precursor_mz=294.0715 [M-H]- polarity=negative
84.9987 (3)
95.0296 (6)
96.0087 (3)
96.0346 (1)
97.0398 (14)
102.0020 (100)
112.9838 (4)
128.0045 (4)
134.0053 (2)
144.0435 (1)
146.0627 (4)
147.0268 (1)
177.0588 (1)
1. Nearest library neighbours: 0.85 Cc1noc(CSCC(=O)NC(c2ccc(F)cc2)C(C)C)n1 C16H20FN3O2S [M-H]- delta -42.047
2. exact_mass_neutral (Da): 295.0791
3. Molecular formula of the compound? C13H14FN3O2S
4. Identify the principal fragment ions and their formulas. 128.0045 C4H4N2OS-, 102.0020 C3H4NOS-, 97.0398 C4H5N2O-, 95.0296 C6H4F-
5. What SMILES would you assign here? Cc1noc(CSCC(=O)NCc2ccccc2F)n1
6. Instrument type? Bruker timsTOF Pro 2
7. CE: 20/40/60 eV combined
8. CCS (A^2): 162.3
